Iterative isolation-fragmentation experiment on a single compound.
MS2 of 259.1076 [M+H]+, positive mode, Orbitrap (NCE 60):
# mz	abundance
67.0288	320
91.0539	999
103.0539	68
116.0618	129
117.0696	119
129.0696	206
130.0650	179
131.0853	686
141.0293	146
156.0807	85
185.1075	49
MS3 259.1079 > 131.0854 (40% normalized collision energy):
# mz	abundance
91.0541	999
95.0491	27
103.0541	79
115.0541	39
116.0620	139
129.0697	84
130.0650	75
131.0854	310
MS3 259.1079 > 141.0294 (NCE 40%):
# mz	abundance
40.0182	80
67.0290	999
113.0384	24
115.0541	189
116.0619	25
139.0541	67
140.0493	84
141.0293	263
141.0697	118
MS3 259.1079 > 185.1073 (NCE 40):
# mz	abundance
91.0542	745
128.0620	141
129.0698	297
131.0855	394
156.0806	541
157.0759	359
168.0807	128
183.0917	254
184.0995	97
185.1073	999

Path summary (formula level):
C14H15N2O3+ -(C4H4N2O3)-> C10H11+
C14H15N2O3+ -(C9H10)-> C5H5N2O3+
C14H15N2O3+ -(C2H2O3)-> C12H13N2+
Formula: C14H14N2O3
Smiles: O=C(O)c1coc(N2CCC(c3ccccc3)C2)n1
